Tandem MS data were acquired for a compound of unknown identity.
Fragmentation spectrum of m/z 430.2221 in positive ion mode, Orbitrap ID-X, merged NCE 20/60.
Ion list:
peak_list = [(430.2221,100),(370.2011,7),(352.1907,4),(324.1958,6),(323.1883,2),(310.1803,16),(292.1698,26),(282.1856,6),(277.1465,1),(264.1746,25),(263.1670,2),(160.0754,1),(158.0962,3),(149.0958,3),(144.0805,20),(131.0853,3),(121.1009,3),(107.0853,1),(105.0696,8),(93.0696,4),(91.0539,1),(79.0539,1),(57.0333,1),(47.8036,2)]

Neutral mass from [M+H]+: 430.2221 - 1.0073 = 429.2148 Da.
formula_candidates=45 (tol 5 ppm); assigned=C24H31NO6; error=-0.7 ppm; rdbe=10
Assigned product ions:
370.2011 C22H28NO4+, loss of acetic acid (C2H4O2)
352.1907 C22H26NO3+, loss of C2H6O3
324.1958 C21H26NO2+, loss of C3H6O4
310.1803 C20H24NO2+, loss of C4H8O4
292.1698 C20H22NO+, loss of C4H10O5
282.1856 C19H24NO+, loss of C5H8O5
264.1746 C19H22N+, loss of C5H10O6
158.0962 C11H12N+, loss of C13H20O6
93.0696 C7H9+, loss of C17H23NO6
Structural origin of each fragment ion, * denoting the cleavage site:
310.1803 *C1CC2(C)CN3C4CC56CC(=C)C7C(O)C5C(C1)(C42)C3C6(O)C7*
State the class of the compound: Prenol lipids
The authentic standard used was Guan-fu base A, C24H31NO6, SMILES C=C1CC23CC4C5C6(C)CC(OC(C)=O)CC57C2C(O)C1C(OC(C)=O)C3(O)C7N4C6.
